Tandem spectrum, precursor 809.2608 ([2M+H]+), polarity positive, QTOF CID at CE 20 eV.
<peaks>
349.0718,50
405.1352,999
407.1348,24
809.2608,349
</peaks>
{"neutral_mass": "404.1267", "formula": "C17H20N6O4S"}
